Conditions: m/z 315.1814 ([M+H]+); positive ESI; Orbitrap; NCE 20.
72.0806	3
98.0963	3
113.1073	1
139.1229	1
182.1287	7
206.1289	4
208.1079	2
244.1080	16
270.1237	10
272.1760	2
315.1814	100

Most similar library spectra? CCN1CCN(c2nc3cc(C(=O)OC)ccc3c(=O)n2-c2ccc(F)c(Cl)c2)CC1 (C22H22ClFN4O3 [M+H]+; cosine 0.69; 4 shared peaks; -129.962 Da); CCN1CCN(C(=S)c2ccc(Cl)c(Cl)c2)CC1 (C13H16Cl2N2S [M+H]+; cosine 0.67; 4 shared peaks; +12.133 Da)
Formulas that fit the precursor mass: C17H22N4O2 (-0.5 ppm), C9H24ClFN8O (-1.4 ppm), C11H28Cl2N6 (-3.6 ppm); 16 CHNOPSFCl formulas within 5 ppm
Proposed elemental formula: C17H22N4O2
Interpreted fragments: 270.1237 C15H16N3O2+, 244.1080 C13H14N3O2+, 98.0963 C6H12N+, 72.0806 C4H10N+
Notes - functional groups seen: tertiary amine, benzene ring, piperazine, pyrimidine
Candidate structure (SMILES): CCN1CCN(c2cc(=O)n(-c3cccc(C)c3)c(=O)[nH]2)CC1
